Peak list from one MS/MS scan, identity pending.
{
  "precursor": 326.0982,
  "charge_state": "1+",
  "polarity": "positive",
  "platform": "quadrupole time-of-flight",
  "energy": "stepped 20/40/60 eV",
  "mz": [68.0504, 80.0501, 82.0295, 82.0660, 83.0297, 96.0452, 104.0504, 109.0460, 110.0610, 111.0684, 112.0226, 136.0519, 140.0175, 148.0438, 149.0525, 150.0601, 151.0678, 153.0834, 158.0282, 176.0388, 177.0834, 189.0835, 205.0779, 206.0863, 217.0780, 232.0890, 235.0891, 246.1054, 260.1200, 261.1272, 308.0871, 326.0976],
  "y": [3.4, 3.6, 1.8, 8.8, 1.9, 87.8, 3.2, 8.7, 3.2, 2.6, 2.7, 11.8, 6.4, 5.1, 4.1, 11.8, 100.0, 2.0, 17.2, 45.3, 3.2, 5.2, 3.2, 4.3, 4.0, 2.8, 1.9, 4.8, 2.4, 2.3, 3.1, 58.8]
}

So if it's [M+H]+, the molecule itself is 326.0982 - 1.0073 = 325.0909 Da.
Neutral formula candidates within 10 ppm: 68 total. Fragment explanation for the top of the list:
C9H11F4N7O2 -0.3 ppm, 99%
C11H17F2N3O4S +0.4 ppm, 99%
C12H10F3N7O +3.2 ppm, 99%
C12H13F2N7S -3.7 ppm, 99%
C14H16FN3O3S +3.9 ppm, 100%
Alternative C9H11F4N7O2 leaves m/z 260.1200 unexplained; C14H16FN3O3S annotates it as C14H15FN3O+.
The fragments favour C14H16FN3O3S (+3.9 ppm; RDBE 8).
Sub-formulas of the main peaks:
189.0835 C11H10FN2+, loss of C3H7NO3S
151.0678 C8H8FN2+, loss of C6H9NO3S
150.0601 C5H12NO2S+, loss of C9H5FN2O
149.0525 C8H6FN2+, loss of C6H11NO3S
148.0438 C5H10NO2S+, loss of C9H7FN2O
109.0460 C7H6F+, loss of C7H11N3O3S; fluorobenzyl
82.0660 C5H8N+, loss of C9H9FN2O3S
Fragmentation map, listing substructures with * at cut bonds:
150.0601 *CC1CNCCS1(=O)=O
148.0438 *CC1CNCCS1(=O)=O
109.0460 *c1ccc(C)cc1F
ID: Cc1ccc(-c2noc(CC3CNCCS3(=O)=O)n2)c(F)c1  FORMULA: C14H16FN3O3S
